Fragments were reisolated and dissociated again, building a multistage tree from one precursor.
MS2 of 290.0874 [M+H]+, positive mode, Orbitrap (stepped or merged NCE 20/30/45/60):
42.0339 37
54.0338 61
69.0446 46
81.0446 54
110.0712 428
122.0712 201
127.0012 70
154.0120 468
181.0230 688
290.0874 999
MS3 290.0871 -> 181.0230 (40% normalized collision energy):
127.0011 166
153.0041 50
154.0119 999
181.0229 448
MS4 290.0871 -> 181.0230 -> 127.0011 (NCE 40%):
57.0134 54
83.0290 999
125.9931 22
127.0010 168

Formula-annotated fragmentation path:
C13H13FN5S+ -(C5H7N3)-> C8H6FN2S+ -(C2H2N2)-> C6H4FS+
formula: C13H12FN5S
smiles: Cc1nc(C2CN(c3nc4cccc(F)c4s3)C2)n[nH]1
